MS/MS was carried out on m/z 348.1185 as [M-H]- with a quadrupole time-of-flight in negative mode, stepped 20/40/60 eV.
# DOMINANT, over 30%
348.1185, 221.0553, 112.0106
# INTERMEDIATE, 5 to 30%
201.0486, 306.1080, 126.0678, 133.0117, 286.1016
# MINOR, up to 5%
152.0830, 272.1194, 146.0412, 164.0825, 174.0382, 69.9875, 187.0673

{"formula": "C17H20FN3O2S", "smiles": "CC(=O)NC(C)(C)C(=O)Nc1nc(C)c(Cc2ccccc2F)s1"}
